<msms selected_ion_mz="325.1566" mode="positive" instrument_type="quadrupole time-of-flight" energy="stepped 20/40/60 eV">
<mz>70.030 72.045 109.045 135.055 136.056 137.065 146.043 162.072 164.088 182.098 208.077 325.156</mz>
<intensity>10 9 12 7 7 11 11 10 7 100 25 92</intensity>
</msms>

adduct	[M+H]+
formula	C16H21FN2O4
smiles	COC1COCC1NC(=O)N1CCOC(c2ccc(F)cc2)C1
